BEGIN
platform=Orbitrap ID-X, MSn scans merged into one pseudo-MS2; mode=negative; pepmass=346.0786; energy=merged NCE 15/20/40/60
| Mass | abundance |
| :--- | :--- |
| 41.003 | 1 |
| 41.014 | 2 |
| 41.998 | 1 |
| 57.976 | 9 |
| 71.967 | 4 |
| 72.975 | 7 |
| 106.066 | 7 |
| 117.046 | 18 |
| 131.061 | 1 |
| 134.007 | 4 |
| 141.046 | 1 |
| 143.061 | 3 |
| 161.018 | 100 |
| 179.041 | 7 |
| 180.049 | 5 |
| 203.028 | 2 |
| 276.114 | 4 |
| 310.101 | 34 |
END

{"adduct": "[M+Cl]-", "neutral_losses": "ClH (hydrogen chloride) to 310.101", "formula": "C17H17N3OS", "smiles": "Cc1ccc(NC(=O)CSCc2nc3ccccc3[nH]2)cc1", "name": "2-[(1H-benzimidazol-2-ylmethyl)sulfanyl]-N-(4-methylphenyl)acetamide"}
